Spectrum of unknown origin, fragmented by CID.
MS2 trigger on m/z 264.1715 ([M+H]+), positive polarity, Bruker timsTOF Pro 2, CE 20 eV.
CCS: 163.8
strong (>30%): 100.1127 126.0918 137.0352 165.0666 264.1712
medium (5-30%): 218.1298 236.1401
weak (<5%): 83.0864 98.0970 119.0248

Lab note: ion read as [M+H]+, so M = 264.1715 - 1.0073 = 263.1642 Da.
My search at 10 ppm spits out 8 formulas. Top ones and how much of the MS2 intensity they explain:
C7H21N9S +0.6 ppm, 48%
C14H21N3O2 +3.2 ppm, 99%
C7H18FN9O +9.1 ppm, 39%
m/z 137.0352 is explained by C14H21N3O2 as C6H5N2O2+; no subformula of C7H21N9S matches it.
Fragment-based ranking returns C14H21N3O2; error = +3.2 ppm, RDBE = 6.
Subformula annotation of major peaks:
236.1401 C12H18N3O2+, loss of ethylene (C2H4)
218.1298 C12H16N3O+, loss of ethanol (C2H6O)
165.0666 C8H9N2O2+, loss of C6H13N
137.0352 C6H5N2O2+, loss of C8H17N
126.0918 C7H12NO+, loss of C7H10N2O
100.1127 C6H14N+, loss of C8H8N2O2
98.0970 C6H12N+, loss of C8H10N2O2
Fragment-to-structure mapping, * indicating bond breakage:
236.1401 *Oc1ncccc1NC(=O)N1CCCCCC1
218.1298 *c1ncccc1NC(=O)N1CCCCCC1
165.0666 *C(=O)Nc1cccnc1OCC
137.0352 *Oc1ncccc1NC(*)=O
The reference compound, CCOc1ncccc1NC(=O)N1CCCCCC1, has the formula C14H21N3O2.
